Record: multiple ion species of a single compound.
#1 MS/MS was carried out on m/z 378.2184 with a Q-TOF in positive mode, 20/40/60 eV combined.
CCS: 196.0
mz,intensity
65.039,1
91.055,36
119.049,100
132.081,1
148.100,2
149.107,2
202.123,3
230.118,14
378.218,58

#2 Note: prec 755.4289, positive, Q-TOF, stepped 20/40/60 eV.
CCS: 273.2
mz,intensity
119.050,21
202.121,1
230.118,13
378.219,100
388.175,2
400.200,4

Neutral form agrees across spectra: 377.2111 from 378.2184 as [M+H]+, 377.2108 from 755.4289 as [2M+H]+.
What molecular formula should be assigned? C23H27N3O2. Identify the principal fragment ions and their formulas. from the [2M+H]+ precursor, 378.219 C23H28N3O2+; 230.118 C14H16NO2+; 119.050 C8H7O+. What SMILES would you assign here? Cc1ccc(C(=O)N2CCCC(C(=O)N3CCCC3c3ccncc3)C2)cc1.
